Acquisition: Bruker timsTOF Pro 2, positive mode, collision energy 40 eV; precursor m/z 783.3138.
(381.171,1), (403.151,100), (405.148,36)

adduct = [2M+Na]+
neutral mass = 380.1615
formula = C18H25ClN4O3
